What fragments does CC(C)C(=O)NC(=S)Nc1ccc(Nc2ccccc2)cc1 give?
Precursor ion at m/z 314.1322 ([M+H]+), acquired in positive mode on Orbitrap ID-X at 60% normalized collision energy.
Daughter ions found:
m/z & norm. int. \\
43.054 & 0.14 \\
70.065 & 0.10 \\
88.076 & 0.55 \\
92.049 & 0.08 \\
93.057 & 0.24 \\
149.017 & 0.14 \\
150.025 & 1.00 \\
168.081 & 0.13 \\
169.089 & 0.43 \\
185.107 & 0.08 \\
200.053 & 0.29 \\
227.064 & 0.40 \\
